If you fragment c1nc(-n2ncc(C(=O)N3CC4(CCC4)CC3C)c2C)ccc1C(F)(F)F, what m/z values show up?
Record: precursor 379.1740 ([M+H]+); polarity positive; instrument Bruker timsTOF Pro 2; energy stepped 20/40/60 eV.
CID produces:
m/z  Int.
254.0550  100
379.1764  88
146.0221  17
213.0280  5
199.0490  4
187.0486  3
